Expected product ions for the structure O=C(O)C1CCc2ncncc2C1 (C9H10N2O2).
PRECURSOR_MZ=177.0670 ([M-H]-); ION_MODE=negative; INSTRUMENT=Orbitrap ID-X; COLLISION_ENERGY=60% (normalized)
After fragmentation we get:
90.0344 ... 9% (C6H4N-)
117.0453 ... 100% (C7H5N2-)
131.0608 ... 28% (C8H7N2-)
